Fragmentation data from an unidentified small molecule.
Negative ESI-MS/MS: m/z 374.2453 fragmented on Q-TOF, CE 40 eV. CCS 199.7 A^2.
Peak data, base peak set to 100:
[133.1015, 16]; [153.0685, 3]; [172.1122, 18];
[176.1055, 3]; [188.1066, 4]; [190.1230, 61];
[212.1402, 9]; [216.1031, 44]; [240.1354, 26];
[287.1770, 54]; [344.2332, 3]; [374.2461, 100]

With [M-H]- as the ion type, we get M = 374.2453 + 1.0073 = 375.2526.
Of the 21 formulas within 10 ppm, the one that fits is C21H33N3O3 (+1.0 ppm, RDBE 7).
Reading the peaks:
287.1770 C17H23N2O2-, loss of morpholine (C4H9NO)
240.1354 C11H18N3O3-, loss of C10H14
216.1031 C13H14NO2-, loss of C8H18N2O
212.1402 C10H18N3O2-, loss of C11H14O
190.1230 C12H16NO-, loss of C9H16N2O2
172.1122 C12H14N-, loss of C9H18N2O3
133.1015 C10H13-, loss of C11H19N3O3
Match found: C21H33N3O3 / CC(C)(C)c1ccc(C(=O)NCC(=O)NCC(C)(C)N2CCOCC2)cc1
